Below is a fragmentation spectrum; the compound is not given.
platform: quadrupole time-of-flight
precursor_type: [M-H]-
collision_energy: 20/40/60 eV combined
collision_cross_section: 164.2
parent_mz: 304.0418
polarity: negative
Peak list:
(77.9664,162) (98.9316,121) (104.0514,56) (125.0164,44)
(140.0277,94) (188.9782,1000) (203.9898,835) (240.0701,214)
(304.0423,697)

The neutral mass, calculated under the [M-H]- assumption, is 304.0418 + 1.0073 = 305.0491 Da.
Exam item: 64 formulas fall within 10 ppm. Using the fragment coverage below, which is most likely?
C10H10ClF2N5O2 -0.1 ppm, 95%
C9H10F2N5O3P +0.5 ppm, 95%
C12H16ClNO4S +0.7 ppm, 100%
C11H16NO5PS +1.3 ppm, 95%
C12H16ClNO4S was retained as the molecular formula: +0.7 ppm, RDBE 5, best fragment agreement.
Proposed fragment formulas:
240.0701 C11H14NO3S-, loss of CHClO
203.9898 C7H7ClNO2S-, loss of C5H8O2
188.9782 C7H6ClO2S-, loss of C5H9NO2
125.0164 C7H6Cl-, loss of C5H9NO4S
77.9664 NO2S-, loss of C12H15ClO2
Everything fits Cc1cccc(S(=O)(=O)NC(C(=O)O)C(C)C)c1Cl, a C12H16ClNO4S molecule.
